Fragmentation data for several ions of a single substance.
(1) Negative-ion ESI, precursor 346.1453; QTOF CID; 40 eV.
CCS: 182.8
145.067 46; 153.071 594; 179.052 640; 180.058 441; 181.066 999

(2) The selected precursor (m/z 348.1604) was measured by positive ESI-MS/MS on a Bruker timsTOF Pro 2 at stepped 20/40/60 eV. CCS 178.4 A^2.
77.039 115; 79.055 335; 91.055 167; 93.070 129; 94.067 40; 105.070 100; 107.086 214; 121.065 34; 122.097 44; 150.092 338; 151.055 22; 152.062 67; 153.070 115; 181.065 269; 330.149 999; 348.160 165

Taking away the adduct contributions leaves 347.1526 from 346.1453 as [M-H]-; 347.1531 from 348.1604 as [M+H]+.
{"formula": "C22H21NO3", "fragments": "from the [M-H]- precursor, 181.066 C13H9O-, 180.058 C13H8O-, 179.052 C13H7O-, 153.071 C12H9-", "smiles": "O=C(c1ccccc1-c1ccccc1C(=O)O)N1CC2CC=CCC2C1"}
